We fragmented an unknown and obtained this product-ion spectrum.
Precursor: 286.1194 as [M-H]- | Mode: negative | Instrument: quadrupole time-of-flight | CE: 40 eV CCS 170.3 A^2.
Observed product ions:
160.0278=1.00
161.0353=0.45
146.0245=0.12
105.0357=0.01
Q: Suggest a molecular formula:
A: C15H17N3O3
Q: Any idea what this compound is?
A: N-(cyclobutylmethyl)-2-(1,4-dioxo-1,2,3,4-tetrahydrophthalazin-2-yl)acetamide
Q: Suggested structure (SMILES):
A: O=C(Cn1[nH]c(=O)c2ccccc2c1=O)NCC1CCC1
